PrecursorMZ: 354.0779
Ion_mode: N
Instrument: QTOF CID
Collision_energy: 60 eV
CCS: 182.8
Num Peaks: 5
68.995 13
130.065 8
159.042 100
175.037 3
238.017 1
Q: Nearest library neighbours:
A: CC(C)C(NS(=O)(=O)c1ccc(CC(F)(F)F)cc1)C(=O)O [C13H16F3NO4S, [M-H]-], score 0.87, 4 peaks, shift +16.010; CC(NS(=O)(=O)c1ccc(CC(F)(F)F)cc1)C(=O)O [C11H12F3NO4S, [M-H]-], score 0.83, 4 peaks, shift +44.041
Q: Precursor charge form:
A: [M-H]-
Q: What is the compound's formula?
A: C17H16F3NO2S
Q: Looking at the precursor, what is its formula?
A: C17H15F3NO2S-
Q: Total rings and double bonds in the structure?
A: 9
Q: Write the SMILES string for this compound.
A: c1cccc2c1CC2CNS(=O)(=O)c1ccc(CC(F)(F)F)cc1
